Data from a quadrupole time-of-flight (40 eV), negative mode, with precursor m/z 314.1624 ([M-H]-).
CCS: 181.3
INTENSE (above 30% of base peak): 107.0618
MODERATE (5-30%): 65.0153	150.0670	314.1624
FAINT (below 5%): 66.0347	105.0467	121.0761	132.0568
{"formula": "C16H21N5O2", "smiles": "Cn1nccc1C1OCCC1CNC(=O)c1cc(C2CC2)[nH]n1", "name": "5-cyclopropyl-N-{[(2R,3S)-2-(1-methyl-1H-pyrazol-5-yl)oxolan-3-yl]methyl}-1H-pyrazole-3-carboxamide"}
